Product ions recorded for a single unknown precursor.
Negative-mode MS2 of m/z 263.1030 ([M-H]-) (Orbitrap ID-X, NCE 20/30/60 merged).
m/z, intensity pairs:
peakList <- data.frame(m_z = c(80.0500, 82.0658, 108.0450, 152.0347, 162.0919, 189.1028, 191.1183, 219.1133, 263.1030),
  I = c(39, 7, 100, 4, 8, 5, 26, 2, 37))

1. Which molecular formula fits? C13H16N2O4
2. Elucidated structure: O=c1cc(C(=O)N2CCCCC2C(=O)O)ccn1C
